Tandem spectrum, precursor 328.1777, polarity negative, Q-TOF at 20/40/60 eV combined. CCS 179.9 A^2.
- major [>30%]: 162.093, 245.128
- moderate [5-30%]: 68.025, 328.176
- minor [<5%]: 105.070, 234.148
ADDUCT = [M-H]-
FORMULA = C17H23N5O2
SMILES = C1CN(CC(=O)NCc2cccc(C)c2)CC1(O)Cn1ccnn1
